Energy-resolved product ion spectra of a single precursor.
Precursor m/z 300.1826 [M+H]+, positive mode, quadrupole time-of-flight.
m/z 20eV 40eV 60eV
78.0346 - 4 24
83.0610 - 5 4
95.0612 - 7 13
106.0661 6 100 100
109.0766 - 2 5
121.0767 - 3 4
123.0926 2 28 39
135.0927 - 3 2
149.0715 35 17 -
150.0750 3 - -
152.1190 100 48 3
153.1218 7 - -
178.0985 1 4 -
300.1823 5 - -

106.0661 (C7H8N+) becomes the base peak at high energy, while 152.1190 (C8H14N3+) holds that role at low energy.
Elemental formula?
C16H21N5O
Structure, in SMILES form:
C(C)(NC(=O)N1CCC(c2nccn2C)C1)c1ccccn1
